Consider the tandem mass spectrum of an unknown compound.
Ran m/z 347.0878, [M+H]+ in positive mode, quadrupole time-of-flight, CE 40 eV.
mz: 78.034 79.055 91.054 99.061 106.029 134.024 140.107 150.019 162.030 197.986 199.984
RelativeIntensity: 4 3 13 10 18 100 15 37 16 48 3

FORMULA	C14H16F2N2O4S
SMILES	CN(C1CCC(F)(F)CC1)S(=O)(=O)c1ccc2[nH]c(=O)oc2c1
NAME	N-(4,4-difluorocyclohexyl)-N-methyl-2-oxo-2,3-dihydro-1,3-benzoxazole-6-sulfonamide
